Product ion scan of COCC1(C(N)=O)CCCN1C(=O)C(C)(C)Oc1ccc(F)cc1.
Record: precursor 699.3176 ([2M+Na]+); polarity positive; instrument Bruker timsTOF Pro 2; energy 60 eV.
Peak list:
INTENSE: 219.112	138.053 [C5H9NNaO2+]
MODERATE: 235.106	249.121 [C11H18N2NaO3+]	207.075	114.092 [C6H12NO+]	181.096 [C9H13N2O2+]
FAINT: 179.080 [C7H12N2NaO2+]	244.060
